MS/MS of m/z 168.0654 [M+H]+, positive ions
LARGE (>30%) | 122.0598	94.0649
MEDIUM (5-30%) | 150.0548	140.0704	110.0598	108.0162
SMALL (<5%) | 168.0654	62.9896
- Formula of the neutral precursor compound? C8H9NO3
- Exercise: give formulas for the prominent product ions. 150.0548 C8H8NO2+; 140.0704 C7H10NO2+; 122.0598 C7H8NO+; 110.0598 C6H8NO+; 94.0649 C6H8N+
- Which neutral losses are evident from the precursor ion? H2O (water) to 150.0548; CO (carbon monoxide) to 140.0704; CH2O2 (formic acid (or H2O + CO)) to 122.0598
- Enter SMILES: Cc1ccn(CC(=O)O)c(=O)c1
- MS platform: Orbitrap ID-X
- Energy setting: NCE 30
